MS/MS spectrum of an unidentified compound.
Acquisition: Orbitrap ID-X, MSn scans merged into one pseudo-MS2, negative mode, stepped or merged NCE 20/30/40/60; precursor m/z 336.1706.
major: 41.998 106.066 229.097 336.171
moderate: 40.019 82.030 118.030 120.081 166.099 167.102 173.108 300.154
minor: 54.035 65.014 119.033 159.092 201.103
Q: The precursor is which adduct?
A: [M-H]-
Q: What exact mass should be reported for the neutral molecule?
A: 337.1790
Q: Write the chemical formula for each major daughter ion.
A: 229.097 C13H13N2O2-, 173.108 C11H13N2-, 120.081 C8H10N-, 118.030 C7H4NO-, 106.066 C7H8N-, 82.030 C4H4NO-, 41.998 CNO-, 40.019 C2H2N-
Q: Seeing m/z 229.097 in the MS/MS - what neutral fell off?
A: C7H9N
Q: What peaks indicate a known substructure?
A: 41.998 = cyanate
Q: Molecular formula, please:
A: C20H23N3O2
Q: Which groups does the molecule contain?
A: lactam; urea; benzene ring
Q: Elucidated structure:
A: Cc1ccc(N2CCC(NC(=O)Nc3ccccc3C)C2=O)cc1C
Q: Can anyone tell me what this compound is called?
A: 3-[1-(3,4-DIMETHYLPHENYL)-2-OXOPYRROLIDIN-3-YL]-1-(2-METHYLPHENYL)UREA
